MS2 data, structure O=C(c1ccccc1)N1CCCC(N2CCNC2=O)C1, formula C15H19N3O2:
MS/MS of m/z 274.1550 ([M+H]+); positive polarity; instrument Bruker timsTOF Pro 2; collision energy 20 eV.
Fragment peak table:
strong (>30%): 105.0338 [C7H5O+] 274.1558 [C15H20N3O2+]
medium (5-30%): 152.1187 [C8H14N3+] 188.1078 [C12H14NO+]
weak (<5%): 77.0385 [C6H5+] 99.0554 [C4H7N2O+] 134.0606 [C8H8NO+] 153.1027 [C8H13N2O+] 168.1139 [C8H14N3O+]
